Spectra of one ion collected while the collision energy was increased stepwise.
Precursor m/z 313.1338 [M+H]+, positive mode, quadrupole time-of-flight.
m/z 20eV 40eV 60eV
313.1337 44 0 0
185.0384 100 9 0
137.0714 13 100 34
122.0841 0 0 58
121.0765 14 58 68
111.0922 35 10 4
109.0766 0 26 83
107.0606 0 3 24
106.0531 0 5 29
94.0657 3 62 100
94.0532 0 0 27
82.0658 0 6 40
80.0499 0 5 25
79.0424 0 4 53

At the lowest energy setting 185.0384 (C7H9N2O2S+) is the base peak; at the highest, 94.0657 (C6H8N+) is.
- Molecular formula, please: C13H20N4O3S
- Proposed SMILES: CN(C)c1ccc(S(=O)(=O)N2CCC(CC(N)=O)C2)cn1
